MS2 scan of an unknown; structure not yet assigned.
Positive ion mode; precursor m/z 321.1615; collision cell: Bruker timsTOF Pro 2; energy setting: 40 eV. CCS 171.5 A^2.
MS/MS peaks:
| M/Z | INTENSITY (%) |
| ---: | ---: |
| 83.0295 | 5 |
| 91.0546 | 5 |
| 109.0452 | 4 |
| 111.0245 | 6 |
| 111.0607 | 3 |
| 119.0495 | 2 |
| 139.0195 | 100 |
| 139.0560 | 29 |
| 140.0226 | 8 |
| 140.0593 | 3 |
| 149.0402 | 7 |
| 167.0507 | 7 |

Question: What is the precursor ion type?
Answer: [M+H]+
Question: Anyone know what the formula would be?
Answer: C17H21FN2O3
Question: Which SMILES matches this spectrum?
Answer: CCOc1c(F)cccc1C(=O)N1CCCC2C(=O)N(C)CC21
